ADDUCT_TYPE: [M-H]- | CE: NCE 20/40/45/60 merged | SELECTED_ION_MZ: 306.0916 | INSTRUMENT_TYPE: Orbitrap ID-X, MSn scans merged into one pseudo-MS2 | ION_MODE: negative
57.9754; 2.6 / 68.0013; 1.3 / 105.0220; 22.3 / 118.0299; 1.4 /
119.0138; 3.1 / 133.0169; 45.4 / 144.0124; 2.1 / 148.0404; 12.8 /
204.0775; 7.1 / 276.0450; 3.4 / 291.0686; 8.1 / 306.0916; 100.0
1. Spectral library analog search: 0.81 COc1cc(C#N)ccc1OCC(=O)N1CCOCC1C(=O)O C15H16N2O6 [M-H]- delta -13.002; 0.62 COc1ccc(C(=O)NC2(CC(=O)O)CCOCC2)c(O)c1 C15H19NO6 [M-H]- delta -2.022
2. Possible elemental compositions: C14H17N3O3S (-0.6 ppm), C13H19ClFNO4 (+0.7 ppm), C14H15ClFN5 (-3.7 ppm); 25 CHNOPSFCl formulas within 5 ppm
3. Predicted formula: C14H17N3O3S
4. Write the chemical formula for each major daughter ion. 291.0686 C13H13N3O3S-, 204.0775 C10H10N3O2-, 148.0404 C8H6NO2-
5. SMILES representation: S1C(NN=Cc2ccc(OC)c(OC)c2)=NC(=O)C1(C)C
